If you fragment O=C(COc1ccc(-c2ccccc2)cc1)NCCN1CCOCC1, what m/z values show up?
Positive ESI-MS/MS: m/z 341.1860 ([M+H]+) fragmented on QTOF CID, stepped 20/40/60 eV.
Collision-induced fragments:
moderate, 5 to 30% | 155.0862; 100.0759; 170.0729; 153.0702
major, over 30% | 341.1863; 254.1182; 183.0813; 85.0522
Ion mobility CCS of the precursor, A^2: 192.4
